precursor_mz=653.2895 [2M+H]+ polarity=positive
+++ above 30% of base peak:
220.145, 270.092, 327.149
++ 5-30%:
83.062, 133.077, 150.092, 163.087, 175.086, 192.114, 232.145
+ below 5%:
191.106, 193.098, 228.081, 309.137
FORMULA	C14H22N4O3S
SMILES	Cn1ccnc1C1C(CNS(C)(=O)=O)CCC(=O)N1C1CC1
INSTRUMENT	Bruker timsTOF Pro 2
COLLISION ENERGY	60 eV
CCS	255.9
